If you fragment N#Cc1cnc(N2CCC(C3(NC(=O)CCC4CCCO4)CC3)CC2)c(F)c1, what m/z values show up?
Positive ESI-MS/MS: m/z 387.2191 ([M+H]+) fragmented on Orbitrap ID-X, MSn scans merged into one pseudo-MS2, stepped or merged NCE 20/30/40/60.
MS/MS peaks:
261.151,"12"|244.125,"8"
202.078,"4"|127.075,"100"
85.028,"33"|81.070,"22"
79.054,"10"|57.033,"5"
